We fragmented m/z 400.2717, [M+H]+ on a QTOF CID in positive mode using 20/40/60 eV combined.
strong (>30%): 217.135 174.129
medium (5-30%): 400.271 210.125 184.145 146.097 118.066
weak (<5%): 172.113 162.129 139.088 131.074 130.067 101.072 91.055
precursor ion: C22H34N5O2+
formula: C22H33N5O2
groups: aniline nitrogen; urea; benzene ring; piperidine
smiles: O=C(NCc1ccccc1N1CCCCC1)N1CCC(N2CCCNC2=O)CC1
